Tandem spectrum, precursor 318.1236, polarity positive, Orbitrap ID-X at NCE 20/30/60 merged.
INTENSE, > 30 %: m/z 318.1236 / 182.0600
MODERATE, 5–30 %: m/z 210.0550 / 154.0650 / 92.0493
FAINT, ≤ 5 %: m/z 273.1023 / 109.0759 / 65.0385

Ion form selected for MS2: [M+H]+. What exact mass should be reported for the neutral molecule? 317.1164. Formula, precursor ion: C19H16N3O2+. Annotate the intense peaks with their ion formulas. 210.0550 C13H8NO2+; 182.0600 C12H8NO+; 154.0650 C11H8N+. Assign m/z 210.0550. C13H8NO2+. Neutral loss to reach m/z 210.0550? C6H8N2. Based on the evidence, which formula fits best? C19H15N3O2. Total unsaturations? 14. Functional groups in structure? amide, lactam, benzene ring, pyridine. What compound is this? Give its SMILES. O=C(CN1C(=O)c2cccc3cccc1c23)NCc1cccnc1.
